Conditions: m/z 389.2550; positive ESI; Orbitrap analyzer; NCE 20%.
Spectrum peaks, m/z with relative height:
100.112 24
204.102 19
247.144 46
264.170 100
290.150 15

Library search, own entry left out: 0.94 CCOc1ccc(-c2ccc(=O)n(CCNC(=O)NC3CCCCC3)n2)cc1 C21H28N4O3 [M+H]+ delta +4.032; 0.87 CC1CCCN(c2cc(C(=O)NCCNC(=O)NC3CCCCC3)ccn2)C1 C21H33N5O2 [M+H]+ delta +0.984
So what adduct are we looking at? [M+H]+
Molecular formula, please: C21H32N4O3
The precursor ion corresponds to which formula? C21H33N4O3+
Functional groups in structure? amide, urea, benzene ring
Proposed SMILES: CC(C)(C)C(=O)Nc1ccc(C(=O)NCCNC(=O)NC2CCCCC2)cc1
So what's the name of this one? N-(2-(3-cyclohexylureido)ethyl)-4-pivalamidobenzamide
